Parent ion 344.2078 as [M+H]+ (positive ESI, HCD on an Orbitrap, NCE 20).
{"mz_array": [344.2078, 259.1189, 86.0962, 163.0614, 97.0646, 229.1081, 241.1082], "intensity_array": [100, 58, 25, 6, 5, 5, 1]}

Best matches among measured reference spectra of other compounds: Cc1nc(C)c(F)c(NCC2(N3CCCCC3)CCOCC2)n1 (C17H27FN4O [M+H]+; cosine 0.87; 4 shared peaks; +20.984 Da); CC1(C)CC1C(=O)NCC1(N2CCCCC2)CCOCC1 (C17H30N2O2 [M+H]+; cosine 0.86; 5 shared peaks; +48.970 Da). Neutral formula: C18H25N5O2. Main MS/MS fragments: 259.1189 C13H15N4O2+, 163.0614 C7H7N4O+, 86.0962 C5H12N+. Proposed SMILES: C1CCCN(C2(CNC(=O)c3ccc4[nH]cnc4n3)CCOCC2)C1.
